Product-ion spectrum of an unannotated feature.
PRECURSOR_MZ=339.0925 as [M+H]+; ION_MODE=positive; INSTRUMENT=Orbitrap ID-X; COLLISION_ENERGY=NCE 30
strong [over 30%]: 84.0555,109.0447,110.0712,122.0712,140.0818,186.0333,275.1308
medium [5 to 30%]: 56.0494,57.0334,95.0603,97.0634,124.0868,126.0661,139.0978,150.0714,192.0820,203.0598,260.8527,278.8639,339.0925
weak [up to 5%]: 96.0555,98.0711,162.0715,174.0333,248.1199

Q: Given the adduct [M+H]+, what is the neutral mass? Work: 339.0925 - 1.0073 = 338.0852 Da.
The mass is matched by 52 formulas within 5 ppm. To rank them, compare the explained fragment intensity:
C14H15FN4O3S +1.0 ppm, 97%
C11H16F2N4O4S -2.4 ppm, 96%
C12H9F3N8O +0.2 ppm, 88%
C9H10F4N8O2 -3.1 ppm, 88%
C9H16ClFN8OS +3.5 ppm, 88%
Consensus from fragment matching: C14H15FN4O3S (+1.0 ppm error, RDBE 9).
Identify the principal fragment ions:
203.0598 C6H11N4O2S+, loss of C8H5FO
186.0333 C6H8N3O2S+, loss of C8H8FNO
109.0447 C7H6F+, loss of C7H10N4O3S; fluorobenzyl
84.0555 C3H6N3+, loss of C11H10FNO3S
56.0494 C3H6N+, loss of C11H10FN3O3S
Cleavage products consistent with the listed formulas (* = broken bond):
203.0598 *N1CC(S(=O)(=O)c2nncn2C)C1
186.0333 *CC(C*)S(=O)(=O)c1nncn1C
109.0447 *Cc1ccc(F)cc1
84.0555 *c1nncn1C
Spectrum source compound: Cn1cnnc1S(=O)(=O)C1CN(C(=O)Cc2ccc(F)cc2)C1, C14H15FN4O3S.
